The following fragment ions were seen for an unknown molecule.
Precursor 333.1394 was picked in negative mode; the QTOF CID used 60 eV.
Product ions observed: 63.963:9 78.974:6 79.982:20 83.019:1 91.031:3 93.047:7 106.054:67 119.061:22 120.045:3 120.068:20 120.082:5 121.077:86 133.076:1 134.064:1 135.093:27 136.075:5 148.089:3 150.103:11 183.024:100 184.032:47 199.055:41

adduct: [M-H]-
neutral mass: 334.1463
formula: C16H22N4O2S
name: 3-{[4-(1H-imidazol-2-yl)piperidin-1-yl]sulfonyl}-N,N-dimethylaniline
smiles: CN(C)c1cccc(S(=O)(=O)N2CCC(c3ncc[nH]3)CC2)c1
